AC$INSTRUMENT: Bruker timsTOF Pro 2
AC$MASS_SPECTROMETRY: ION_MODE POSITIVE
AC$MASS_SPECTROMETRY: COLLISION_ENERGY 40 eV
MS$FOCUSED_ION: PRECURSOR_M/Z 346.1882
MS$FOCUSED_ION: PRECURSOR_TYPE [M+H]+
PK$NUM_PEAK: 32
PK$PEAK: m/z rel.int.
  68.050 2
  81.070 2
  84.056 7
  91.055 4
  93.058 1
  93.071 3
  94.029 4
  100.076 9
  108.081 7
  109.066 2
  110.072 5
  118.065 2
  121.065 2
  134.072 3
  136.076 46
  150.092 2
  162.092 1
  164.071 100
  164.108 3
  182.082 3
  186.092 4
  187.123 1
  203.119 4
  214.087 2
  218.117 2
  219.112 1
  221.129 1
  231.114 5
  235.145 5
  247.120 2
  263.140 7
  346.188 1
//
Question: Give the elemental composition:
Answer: C17H23N5O3
Question: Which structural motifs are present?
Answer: amide, methoxy, pyrrolidine
Question: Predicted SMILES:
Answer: COC1CC(c2nncn2C)N(C(=O)c2noc3c2CCCCC3)C1
